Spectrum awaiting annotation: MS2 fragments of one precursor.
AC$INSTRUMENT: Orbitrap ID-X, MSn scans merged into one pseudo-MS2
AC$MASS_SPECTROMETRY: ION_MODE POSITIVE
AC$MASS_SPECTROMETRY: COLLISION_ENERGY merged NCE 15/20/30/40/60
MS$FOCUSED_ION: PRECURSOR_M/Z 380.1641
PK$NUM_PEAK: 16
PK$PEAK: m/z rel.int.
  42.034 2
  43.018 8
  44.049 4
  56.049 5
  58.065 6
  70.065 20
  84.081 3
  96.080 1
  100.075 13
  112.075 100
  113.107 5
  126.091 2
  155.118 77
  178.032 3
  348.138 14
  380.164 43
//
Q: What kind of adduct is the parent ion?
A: [M+H]+
Q: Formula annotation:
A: C18H25N3O4S
Q: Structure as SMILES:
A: c1(C(=O)OC)c(NC(=O)CN2CCCN(C(C)=O)CC2)sc2c1CCC2
